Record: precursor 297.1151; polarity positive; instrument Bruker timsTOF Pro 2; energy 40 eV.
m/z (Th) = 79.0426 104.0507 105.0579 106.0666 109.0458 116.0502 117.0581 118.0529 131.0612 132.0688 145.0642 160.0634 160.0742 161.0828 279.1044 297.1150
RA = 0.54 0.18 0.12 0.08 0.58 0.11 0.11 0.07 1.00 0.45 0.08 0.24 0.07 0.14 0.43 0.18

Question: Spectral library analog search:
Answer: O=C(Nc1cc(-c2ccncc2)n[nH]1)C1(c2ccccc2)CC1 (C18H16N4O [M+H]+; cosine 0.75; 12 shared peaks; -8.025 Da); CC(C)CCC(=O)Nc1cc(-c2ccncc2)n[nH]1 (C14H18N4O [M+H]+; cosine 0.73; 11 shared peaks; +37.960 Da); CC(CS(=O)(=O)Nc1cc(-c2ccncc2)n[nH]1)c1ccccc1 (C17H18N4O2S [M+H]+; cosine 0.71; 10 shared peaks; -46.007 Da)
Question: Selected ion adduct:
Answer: [M+H]+
Question: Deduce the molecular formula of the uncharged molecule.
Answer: C16H13FN4O
Question: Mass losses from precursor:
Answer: H2O (water) to 279.1044
Question: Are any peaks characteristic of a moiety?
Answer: 109.0458 = fluorobenzyl
Question: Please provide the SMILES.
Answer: O=C(Cc1ccc(F)cc1)Nc1cc(-c2ccncc2)n[nH]1
Question: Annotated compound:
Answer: 2-(4-fluorophenyl)-N-[3-(pyridin-4-yl)-1H-pyrazol-5-yl]acetamide
